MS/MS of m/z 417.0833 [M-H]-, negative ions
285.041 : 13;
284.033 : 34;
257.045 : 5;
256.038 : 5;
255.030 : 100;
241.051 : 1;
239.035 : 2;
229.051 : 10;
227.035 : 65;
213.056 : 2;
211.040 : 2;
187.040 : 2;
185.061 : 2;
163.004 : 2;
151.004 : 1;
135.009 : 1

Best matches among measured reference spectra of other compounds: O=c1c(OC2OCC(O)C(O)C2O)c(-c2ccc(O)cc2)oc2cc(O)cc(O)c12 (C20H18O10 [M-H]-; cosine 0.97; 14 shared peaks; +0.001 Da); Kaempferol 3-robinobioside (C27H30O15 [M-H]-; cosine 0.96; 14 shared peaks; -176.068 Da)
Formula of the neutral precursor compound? C20H18O10
Annotate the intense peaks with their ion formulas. 285.041 C15H9O6-; 284.033 C15H8O6-; 257.045 C14H9O5-; 256.038 C14H8O5-; 255.030 C14H7O5-
Which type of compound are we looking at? Phenylpropanoids and polyketides > Flavonoids > Flavonoid glycosides
Biosynthetic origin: Shikimates and Phenylpropanoids > Flavonoids > Flavonols
Can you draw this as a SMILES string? O=c1c(OC2OC(CO)C(O)C2O)c(-c2ccc(O)cc2)oc2cc(O)cc(O)c12
State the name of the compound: Juglanin
Reported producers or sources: Rosa gallica, Polygonum aviculare, Phlebodium decumanum, Rosa rugosa, among others
Instrument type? Orbitrap ID-X
Energy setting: NCE 60%
